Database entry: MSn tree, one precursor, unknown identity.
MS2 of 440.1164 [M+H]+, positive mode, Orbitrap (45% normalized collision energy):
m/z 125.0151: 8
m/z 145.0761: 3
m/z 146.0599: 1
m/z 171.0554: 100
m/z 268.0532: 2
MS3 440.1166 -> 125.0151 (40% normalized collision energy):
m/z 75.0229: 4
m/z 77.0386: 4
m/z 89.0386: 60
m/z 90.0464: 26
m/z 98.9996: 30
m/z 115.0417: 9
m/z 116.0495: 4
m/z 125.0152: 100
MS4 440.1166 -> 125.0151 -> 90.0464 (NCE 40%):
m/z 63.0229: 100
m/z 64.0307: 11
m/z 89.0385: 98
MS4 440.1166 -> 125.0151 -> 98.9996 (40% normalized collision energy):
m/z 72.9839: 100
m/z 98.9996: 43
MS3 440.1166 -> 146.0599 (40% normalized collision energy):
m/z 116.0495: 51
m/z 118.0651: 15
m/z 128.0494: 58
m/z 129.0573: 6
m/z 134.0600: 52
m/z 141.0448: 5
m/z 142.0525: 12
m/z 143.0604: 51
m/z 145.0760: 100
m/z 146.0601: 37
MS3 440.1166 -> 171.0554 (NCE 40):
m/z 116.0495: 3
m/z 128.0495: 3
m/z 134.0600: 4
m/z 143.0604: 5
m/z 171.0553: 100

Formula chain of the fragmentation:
C26H19ClN3O2+ -(C19H13N3O2)-> C7H6Cl+ -(Cl)-> C7H6+
C26H19ClN3O2+ -(C19H13N3O2)-> C7H6Cl+ -(C2H2)-> C5H4Cl+
C26H19ClN3O2+ -(C17H11ClN2O)-> C9H8NO+
C26H19ClN3O2+ -(C16H12ClNO)-> C10H7N2O+
FORMULA	C26H18ClN3O2
SMILES	O=C(Nc1ccc2ncccc2c1)C(=O)c1cn(Cc2ccc(Cl)cc2)c2ccccc12
NAME	Entasobulin
